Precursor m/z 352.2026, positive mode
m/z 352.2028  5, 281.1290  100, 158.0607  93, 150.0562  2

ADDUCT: [M+H]+
NEUTRAL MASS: 351.1947
CANDIDATE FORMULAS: C14H25N9S (-0.1 ppm), C21H25N3O2 (+1.8 ppm), C13H29N5O4S (+3.7 ppm), C16H25F4N3O (+5.5 ppm); 33 CHNOPSFCl formulas within 10 ppm
FORMULA: C21H25N3O2
NEUTRAL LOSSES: C4H9N (pyrrolidine) to 281.1290
SMILES: c1cccc2c1c(C(=O)NCC(c1ccc(C)o1)N1CCCC1)cn2C
NAME: 1-methyl-N-[2-(5-methylfuran-2-yl)-2-(pyrrolidin-1-yl)ethyl]-1H-indole-3-carboxamide
INSTRUMENT: Bruker timsTOF Pro 2
COLLISION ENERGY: 20 eV
CCS: 189.6
